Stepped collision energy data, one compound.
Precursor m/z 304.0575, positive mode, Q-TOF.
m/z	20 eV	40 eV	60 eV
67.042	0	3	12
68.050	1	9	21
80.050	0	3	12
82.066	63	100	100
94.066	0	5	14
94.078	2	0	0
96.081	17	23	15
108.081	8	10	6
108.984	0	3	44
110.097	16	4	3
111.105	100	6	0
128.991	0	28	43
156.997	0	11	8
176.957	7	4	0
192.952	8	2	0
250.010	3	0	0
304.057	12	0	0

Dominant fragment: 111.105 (C7H13N+) at low energy, 82.066 (C5H8N+) at high energy.
1. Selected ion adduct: [M+H-H2O]+
2. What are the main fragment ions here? 128.991 C6H3ClF+; 111.105 C7H13N+; 110.097 C7H12N+; 108.984 C6H2Cl+; 96.081 C6H10N+; 94.066 C6H8N+; 82.066 C5H8N+; 68.050 C4H6N+
3. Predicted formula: C13H17ClFNO3S
4. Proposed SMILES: CC(C)(O)CN(C1CC1)S(=O)(=O)c1cccc(Cl)c1F
